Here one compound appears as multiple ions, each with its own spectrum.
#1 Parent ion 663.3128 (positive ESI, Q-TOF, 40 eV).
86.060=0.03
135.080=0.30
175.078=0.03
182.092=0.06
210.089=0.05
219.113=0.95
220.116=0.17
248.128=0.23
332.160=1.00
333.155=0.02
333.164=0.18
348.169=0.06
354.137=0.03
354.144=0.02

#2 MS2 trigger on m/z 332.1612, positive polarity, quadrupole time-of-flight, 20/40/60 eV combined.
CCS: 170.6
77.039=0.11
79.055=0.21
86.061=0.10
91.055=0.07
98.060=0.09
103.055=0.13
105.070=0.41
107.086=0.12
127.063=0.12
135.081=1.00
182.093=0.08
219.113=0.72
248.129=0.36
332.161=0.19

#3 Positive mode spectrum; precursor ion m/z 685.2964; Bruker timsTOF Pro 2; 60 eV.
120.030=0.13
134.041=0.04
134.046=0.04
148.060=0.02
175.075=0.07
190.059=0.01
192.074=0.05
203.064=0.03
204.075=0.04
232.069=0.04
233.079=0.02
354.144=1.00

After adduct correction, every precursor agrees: 331.1528 from 663.3128 as [2M+H]+, 331.1539 from 332.1612 as [M+H]+, 331.1536 from 685.2964 as [2M+Na]+.
formula	C17H21N3O4
fragments	from the [2M+H]+ precursor, 332.160 C17H22N3O4+, 248.128 C14H18NO3+, 210.089 C9H12N3O3+, 182.092 C8H12N3O2+, 135.080 C9H11O+
name	2-(4-ethylphenoxy)-1-[3-(5-methyl-1,3,4-oxadiazol-2-yl)morpholin-4-yl]ethan-1-one
smiles	CCc1ccc(OCC(=O)N2CCOCC2c2nnc(C)o2)cc1
